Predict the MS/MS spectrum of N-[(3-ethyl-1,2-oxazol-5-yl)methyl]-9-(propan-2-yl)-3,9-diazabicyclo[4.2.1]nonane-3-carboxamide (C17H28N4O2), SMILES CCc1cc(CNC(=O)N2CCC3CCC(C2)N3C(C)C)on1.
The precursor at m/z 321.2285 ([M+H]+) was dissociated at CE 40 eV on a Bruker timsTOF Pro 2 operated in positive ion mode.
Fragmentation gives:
	81.0708/3 C6H9+
	82.0668/3 C5H8N+
	84.0817/2 C5H10N+
	97.0402/10 C4H5N2O+
	110.0606/5 C6H8NO+
	110.0971/10 C7H12N+
	111.0568/2 C5H7N2O+
	126.1285/3 C8H16N+
	153.0665/3 C7H9N2O2+
	153.1030/100 C8H13N2O+
	169.1706/8 C10H21N2+
	195.1500/8 C11H19N2O+
